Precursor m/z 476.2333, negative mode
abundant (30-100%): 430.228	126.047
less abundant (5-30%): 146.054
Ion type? [M+HCOO]-
Uncharged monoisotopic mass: 431.2344
Formula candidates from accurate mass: C19H31F2N5O4 (+1.6 ppm), C21H38ClN3O2S (-5.2 ppm), C17H39ClFN5S2 (+7.3 ppm); 90 CHNOPSFCl formulas within 10 ppm
Predicted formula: C19H31F2N5O4
What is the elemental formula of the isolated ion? C20H32F2N5O6-
Annotated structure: COCC1(CNC(=O)Nc2cn(C)nc2C(F)F)CCN(C(=O)OC(C)(C)C)CC1
Instrument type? Bruker timsTOF Pro 2
Energy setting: 20/40/60 eV combined
Collision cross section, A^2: 222.7
